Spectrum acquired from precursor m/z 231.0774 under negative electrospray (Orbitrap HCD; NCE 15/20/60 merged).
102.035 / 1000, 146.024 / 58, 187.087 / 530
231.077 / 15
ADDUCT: [M-H]-
CANDIDATE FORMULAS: C10H14F2N2S (+0.4 ppm), C12H12N2O3 (-0.5 ppm), C9H16ClF3O (+2.1 ppm), C6H13N6O2P (+3.9 ppm), C7H15F3N2OS (-4.5 ppm); 7 CHNOPSFCl formulas within 5 ppm
FORMULA: C12H12N2O3
FRAGMENTS: 187.087 C11H11N2O-
GROUPS: carboxylic acid, benzene ring
SMILES: CC(C)n1nc(C(=O)O)c2ccccc2c1=O
